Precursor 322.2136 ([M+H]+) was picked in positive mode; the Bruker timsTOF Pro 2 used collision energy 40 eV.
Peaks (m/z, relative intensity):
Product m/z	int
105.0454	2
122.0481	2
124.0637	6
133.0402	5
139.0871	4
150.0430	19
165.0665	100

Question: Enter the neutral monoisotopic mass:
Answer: 321.2052
Question: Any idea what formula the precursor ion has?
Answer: C17H28N3O3+
Question: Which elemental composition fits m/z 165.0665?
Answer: C8H9N2O2+
Question: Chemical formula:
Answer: C17H27N3O3
Question: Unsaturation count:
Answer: 6
Question: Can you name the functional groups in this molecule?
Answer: methoxy, urea, pyridine
Question: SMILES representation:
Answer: Cc1nc(OC)ccc1NC(=O)NC1CCOC(CC(C)C)C1
